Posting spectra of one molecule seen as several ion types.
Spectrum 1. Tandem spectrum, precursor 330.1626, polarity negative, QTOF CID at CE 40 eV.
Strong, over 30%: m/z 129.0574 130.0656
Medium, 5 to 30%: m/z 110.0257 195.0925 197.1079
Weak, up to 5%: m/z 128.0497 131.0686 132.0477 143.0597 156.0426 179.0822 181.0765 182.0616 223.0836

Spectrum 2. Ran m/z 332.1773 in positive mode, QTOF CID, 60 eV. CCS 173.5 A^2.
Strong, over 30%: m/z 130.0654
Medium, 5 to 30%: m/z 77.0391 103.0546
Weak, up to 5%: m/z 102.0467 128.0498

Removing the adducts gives 331.1699 from 330.1626 as [M-H]-; 331.1700 from 332.1773 as [M+H]+.
- Candidate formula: C18H22FN3O2
- Major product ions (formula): from the [M-H]- precursor, 197.1079 C13H13N2-; 195.0925 C13H11N2-; 130.0656 C9H8N-; 129.0574 C9H7N-; 110.0257 C5H4NO2-
- SMILES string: c1c[nH]c2c(CN3CC(F)CC3C(=O)N3CCOCC3)cccc12
- Name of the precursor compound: 7-{[(2S,4R)-4-fluoro-2-(morpholine-4-carbonyl)pyrrolidin-1-yl]methyl}-1H-indole
